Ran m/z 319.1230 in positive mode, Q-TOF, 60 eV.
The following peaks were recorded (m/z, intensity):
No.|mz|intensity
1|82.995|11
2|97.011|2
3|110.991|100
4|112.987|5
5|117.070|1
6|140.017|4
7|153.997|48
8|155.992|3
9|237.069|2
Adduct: [M+H]+
Formula: C15H18N4O2S
Smiles: Cc1cnn(CC2CCCN2C(=O)c2ccc(C(N)=O)s2)c1
